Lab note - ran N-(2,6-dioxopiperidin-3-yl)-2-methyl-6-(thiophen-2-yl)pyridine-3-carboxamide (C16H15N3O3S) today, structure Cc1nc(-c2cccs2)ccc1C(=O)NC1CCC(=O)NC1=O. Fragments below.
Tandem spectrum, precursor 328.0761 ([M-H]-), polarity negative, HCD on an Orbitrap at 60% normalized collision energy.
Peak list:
strong (>30%): 41.9981 [CNO-] 82.0293 [C4H4NO-] 174.0376 [C10H8NS-]
medium (5-30%): 58.0293 [C2H4NO-] 97.0402 [C4H5N2O-] 128.0348 227.0277 [C12H7N2OS-]
weak (<5%): 199.0325 [C11H7N2S-]
